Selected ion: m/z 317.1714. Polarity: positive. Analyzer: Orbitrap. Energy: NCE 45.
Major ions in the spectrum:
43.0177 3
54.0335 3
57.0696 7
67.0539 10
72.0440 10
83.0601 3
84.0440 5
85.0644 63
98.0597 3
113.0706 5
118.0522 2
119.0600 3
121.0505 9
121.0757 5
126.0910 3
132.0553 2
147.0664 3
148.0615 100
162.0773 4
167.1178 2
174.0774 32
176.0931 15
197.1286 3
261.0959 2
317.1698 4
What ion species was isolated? [M+H]+. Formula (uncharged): C15H20N6O2. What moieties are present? amide; aniline nitrogen. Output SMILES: n1c(N2CC(N(C)C(=O)C3CCCCO3)C2)ccc2nncn12.
